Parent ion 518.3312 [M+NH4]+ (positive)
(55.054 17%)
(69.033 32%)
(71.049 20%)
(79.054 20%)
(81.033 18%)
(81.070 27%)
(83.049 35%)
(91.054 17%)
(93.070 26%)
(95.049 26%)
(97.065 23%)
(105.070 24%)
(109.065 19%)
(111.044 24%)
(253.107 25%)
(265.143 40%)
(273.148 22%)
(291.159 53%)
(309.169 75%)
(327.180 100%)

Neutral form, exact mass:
500.2985
Candidate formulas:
C31H40N4S (0.0 ppm), C29H42FN2O2P (+1.2 ppm), C26H44O9 (-2.3 ppm), C25H42F2N4O2S (-4.6 ppm); 67 CHNOPSFCl formulas within 5 ppm
What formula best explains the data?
C26H44O9
Fragmentation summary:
327.180 C17H27O6+; 309.169 C17H25O5+; 291.159 C17H23O4+; 265.143 C15H21O4+; 93.070 C7H9+; 83.049 C5H7O+; 81.070 C6H9+; 69.033 C4H5O+
What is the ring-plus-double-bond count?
5
How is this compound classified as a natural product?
Polyketides / Linear polyketides / Open-chain polyketides
Identify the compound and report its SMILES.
CC(=CC(=O)OCCCCCCCCC(=O)O)CC1OCC(CC2OC2C(C)C(C)O)C(O)C1O
Identity:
Mupirocin
Which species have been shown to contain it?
Pseudomonas fluorescens
Instrument:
Orbitrap ID-X, MSn scans merged into one pseudo-MS2
Collision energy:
NCE 15/20/40/60 merged
